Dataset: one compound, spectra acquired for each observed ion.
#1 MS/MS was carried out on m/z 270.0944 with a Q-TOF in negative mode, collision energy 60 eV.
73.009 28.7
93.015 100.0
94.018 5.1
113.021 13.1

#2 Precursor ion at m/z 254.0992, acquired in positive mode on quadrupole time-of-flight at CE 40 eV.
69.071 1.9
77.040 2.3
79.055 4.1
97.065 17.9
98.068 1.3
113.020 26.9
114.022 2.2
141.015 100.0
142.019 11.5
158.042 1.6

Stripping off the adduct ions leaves 271.1017 from 270.0944 as [M-H]-, 271.1025 from 254.0992 as [M+H-H2O]+.
1. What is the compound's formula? C13H15F2NO3
2. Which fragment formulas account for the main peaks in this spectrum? from the [M+H-H2O]+ precursor, 141.015 C7H3F2O+; 113.020 C6H3F2+; 97.065 C6H9O+; 79.055 C6H7+
3. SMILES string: O=C(NCC1(O)CCOCC1)c1cc(F)ccc1F
4. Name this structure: 2,5-difluoro-N-[(4-hydroxyoxan-4-yl)methyl]benzamide
